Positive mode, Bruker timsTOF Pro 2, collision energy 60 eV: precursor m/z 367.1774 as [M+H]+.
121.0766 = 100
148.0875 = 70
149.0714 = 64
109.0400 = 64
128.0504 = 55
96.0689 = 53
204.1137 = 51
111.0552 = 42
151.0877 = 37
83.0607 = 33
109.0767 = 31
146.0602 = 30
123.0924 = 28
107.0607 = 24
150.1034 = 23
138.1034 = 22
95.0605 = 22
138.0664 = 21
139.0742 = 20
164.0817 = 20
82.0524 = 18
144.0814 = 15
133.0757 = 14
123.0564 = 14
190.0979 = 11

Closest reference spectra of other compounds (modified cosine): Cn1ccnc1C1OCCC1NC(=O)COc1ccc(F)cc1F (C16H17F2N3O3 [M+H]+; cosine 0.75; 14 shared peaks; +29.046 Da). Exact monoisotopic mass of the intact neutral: 366.1692. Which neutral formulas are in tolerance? C20H22N4O3 (+2.5 ppm), C10H20F6N8 (-3.8 ppm), C15H28F2N4S2 (-6.1 ppm), C19H26O7 (+6.2 ppm); 64 CHNOPSFCl formulas within 10 ppm. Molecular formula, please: C20H22N4O3. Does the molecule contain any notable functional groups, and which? amide, benzene ring, pyridine, imidazole. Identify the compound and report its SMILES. CC(Oc1cnc2ccccc2c1)C(=O)NC1CCOC1c1nccn1C.
